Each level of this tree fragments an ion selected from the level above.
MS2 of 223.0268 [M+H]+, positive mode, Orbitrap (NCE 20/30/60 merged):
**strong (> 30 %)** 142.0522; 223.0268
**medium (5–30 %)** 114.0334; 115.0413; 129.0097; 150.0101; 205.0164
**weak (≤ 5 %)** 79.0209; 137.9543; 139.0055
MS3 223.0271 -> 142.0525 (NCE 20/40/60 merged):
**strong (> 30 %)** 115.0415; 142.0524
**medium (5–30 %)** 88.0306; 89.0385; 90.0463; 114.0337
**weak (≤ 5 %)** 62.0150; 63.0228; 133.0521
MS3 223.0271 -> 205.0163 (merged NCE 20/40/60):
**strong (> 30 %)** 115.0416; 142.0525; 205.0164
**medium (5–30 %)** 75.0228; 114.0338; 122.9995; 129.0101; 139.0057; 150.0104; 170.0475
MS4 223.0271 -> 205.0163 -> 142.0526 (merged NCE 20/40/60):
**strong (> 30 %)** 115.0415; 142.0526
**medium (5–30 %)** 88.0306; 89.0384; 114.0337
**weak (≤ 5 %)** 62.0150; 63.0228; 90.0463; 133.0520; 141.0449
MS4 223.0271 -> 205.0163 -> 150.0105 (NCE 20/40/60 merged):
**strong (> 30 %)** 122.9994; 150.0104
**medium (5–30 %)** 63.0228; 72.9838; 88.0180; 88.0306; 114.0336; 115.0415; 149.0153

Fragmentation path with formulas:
C10H8ClN2O2+ -(CH2ClO2)-> C9H6N2+
C10H8ClN2O2+ -(H2O)-> C10H6ClN2O+ -(CClO)-> C9H6N2+
C10H8ClN2O2+ -(H2O)-> C10H6ClN2O+ -(C2HNO)-> C8H5ClN+
Question: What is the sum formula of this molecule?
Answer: C10H7ClN2O2
Question: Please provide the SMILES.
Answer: O=C(O)c1ccn(-c2cccc(Cl)c2)n1
Question: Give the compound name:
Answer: 1-(3-chlorophenyl)-1H-pyrazole-3-carboxylic acid
